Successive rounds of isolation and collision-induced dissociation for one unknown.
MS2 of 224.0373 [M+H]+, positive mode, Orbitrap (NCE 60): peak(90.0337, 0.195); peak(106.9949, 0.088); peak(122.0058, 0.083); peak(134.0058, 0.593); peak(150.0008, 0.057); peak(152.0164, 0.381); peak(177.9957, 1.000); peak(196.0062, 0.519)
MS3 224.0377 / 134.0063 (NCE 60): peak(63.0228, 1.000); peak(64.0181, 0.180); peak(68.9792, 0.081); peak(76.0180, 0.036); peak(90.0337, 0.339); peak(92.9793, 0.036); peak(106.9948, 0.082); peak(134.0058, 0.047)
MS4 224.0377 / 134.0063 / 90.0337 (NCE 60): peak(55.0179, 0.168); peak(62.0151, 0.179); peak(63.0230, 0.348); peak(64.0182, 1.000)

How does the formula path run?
C10H10NO3S+, minus C3H6O3 gives C7H4NS+, minus CS gives C6H4N+
formula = C10H9NO3S
smiles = c1(OCC)ccnc2sc(C(=O)O)cc12
